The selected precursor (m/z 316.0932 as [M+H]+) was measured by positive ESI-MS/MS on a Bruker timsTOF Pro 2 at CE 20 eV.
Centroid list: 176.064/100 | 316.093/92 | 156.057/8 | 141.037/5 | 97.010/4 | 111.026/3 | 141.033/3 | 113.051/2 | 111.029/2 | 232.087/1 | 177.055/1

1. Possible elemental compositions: C16H17N3S2 (-1.5 ppm), C13H15F2N3O2S (+2.0 ppm), C10H14ClF4N5 (-4.6 ppm); 52 CHNOPSFCl formulas within 10 ppm
2. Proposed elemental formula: C13H15F2N3O2S
3. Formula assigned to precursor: C13H16F2N3O2S+
4. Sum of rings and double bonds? 7
5. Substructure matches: amide, alcohol, thiophene, pyrazole
6. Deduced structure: O=C(NC(CCO)c1cccs1)c1ccnn1CC(F)F
7. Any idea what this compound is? 1-(2,2-difluoroethyl)-N-[3-hydroxy-1-(thiophen-2-yl)propyl]-1H-pyrazole-5-carboxamide
